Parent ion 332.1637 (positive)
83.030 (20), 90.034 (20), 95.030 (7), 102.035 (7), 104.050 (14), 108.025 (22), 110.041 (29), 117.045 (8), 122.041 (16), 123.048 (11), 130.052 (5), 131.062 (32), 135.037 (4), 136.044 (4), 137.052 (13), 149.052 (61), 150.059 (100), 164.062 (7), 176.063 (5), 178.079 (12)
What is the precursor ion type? [M+H]+. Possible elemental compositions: C15H18FN7O (+2.2 ppm), C11H26FN3O5S (-3.9 ppm), C17H21N3O4 (+9.7 ppm); 44 CHNOPSFCl formulas within 10 ppm. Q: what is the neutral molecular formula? C15H18FN7O. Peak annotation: 178.079 C9H9FN3+; 164.062 C8H7FN3+; 123.048 C7H6FN+; 122.041 C7H5FN+; 110.041 C6H5FN+; 108.025 C6H3FN+; 95.030 C6H4F+; 90.034 C6H4N+. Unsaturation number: 10. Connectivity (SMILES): Cc1nnnn1-c1cc(NCc2nc(CC(C)C)no2)ccc1F. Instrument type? Bruker timsTOF Pro 2. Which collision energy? 60 eV. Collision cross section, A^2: 182.0.
